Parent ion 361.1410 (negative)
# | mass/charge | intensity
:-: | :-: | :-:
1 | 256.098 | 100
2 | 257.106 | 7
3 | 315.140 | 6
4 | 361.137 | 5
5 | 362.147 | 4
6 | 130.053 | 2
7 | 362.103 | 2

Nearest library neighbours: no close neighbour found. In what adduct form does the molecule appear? [M+HCOO]-. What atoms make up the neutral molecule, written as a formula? C17H20N2O4. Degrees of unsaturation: 9. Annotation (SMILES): C(=O)(c1oc2ccccc2c1C)N1CCCC(O)(CC(N)=O)C1. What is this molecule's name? 2-[3-hydroxy-1-(3-methyl-1-benzofuran-2-carbonyl)piperidin-3-yl]acetamide. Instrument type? Bruker timsTOF Pro 2. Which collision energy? 20 eV. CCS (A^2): 181.8.
